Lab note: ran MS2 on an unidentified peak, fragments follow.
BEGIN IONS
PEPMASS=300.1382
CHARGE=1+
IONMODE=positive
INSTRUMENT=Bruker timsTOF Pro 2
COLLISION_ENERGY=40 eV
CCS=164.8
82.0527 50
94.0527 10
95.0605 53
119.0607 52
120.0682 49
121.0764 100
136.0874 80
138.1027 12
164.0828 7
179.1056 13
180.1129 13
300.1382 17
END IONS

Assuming [M+H]+, what neutral mass results? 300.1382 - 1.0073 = 299.1309 Da.
With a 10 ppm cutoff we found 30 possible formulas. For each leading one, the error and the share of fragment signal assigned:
C11H15F2N7O +1.0 ppm, 100%
C13H19ClFN5 -1.3 ppm, 97%
C13H21N3O3S +1.9 ppm, 100%
C14H14FN7 +4.9 ppm, 95%
C13H18FN3O4 +9.3 ppm, 100%
Fragment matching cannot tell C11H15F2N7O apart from C13H21N3O3S; the correct formula is C13H21N3O3S (+1.9 ppm, RDBE 5).
Annotated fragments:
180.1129 C9H14N3O+, loss of C4H8O2S
136.0874 C7H10N3+, loss of C6H12O3S
121.0764 C7H9N2+, loss of C6H13NO3S
120.0682 C7H8N2+, loss of C6H14NO3S
119.0607 C7H7N2+, loss of C6H15NO3S
95.0605 C5H7N2+, loss of C8H15NO3S
82.0527 C4H6N2+, loss of C9H16NO3S
The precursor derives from N-{5H,6H,7H,8H-imidazo[1,2-a]pyridin-6-yl}-2-(2-methylpropanesulfonyl)acetamide (C13H21N3O3S), SMILES CC(C)CS(=O)(=O)CC(=O)NC1CCc2nccn2C1.
